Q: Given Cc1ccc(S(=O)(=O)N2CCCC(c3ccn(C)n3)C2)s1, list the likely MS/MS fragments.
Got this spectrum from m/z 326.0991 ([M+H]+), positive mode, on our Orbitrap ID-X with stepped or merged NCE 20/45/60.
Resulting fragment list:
mz_array: [53.038,57.057,94.065,95.060,96.068,97.010,97.076,109.076,113.005,121.076,135.092,149.107,160.972,164.118,228.080,326.099]
intensity_array: [40,96,46,609,54,99,47,232,148,53,281,100,205,204,409,999]
ion: ["C4H5+","C3H7N+","C6H8N+","C5H7N2+","C5H8N2+","C5H5S+","C5H9N2+","C6H9N2+",null,"C7H9N2+","C8H11N2+","C9H13N2+","C5H5O2S2+","C9H14N3+","C9H14N3O2S+","C14H20N3O2S2+"]
